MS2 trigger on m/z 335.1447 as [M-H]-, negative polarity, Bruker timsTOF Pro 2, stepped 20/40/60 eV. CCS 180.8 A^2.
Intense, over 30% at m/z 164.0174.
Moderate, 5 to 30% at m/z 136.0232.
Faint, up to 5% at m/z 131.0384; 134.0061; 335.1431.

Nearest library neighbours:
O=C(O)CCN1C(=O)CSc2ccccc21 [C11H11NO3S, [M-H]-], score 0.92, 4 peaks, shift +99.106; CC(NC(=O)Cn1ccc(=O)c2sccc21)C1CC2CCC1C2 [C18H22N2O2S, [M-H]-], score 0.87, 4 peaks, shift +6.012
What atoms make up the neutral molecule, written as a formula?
C17H24N2O3S
State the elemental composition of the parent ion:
C17H23N2O3S-
Mass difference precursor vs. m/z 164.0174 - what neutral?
C9H17NO2
Substructures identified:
amide, lactam, alcohol, thioether, benzene ring
Structural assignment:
CC(C)C(C)(O)CNC(=O)CCN1C(=O)CSc2ccccc21
